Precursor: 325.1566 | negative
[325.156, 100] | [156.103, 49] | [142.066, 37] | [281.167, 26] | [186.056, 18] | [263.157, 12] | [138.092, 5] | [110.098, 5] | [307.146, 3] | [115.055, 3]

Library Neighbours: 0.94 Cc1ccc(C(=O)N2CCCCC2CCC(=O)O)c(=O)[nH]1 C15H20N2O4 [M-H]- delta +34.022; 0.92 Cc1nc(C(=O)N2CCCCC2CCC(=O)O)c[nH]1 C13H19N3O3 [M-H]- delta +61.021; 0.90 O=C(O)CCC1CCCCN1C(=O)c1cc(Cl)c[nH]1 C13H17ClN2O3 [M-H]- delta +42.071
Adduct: [M-H]-
Formula: C19H22N2O3
Precursor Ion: C19H21N2O3-
Fragments: 307.146 C19H19N2O2-, 281.167 C18H21N2O-, 263.157 C18H19N2-, 156.103 C8H14NO2-, 142.066 C10H8N-, 138.092 C8H12NO-, 110.098 C7H12N-
Smiles: O=C(O)CCC1CCCCN1C(=O)c1ccc(-c2ccccc2)[nH]1
Name: 3-[1-(5-phenyl-1H-pyrrole-2-carbonyl)piperidin-2-yl]propanoic acid
Instrument: Bruker timsTOF Pro 2
Collision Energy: stepped 20/40/60 eV
Ccs: 180.3
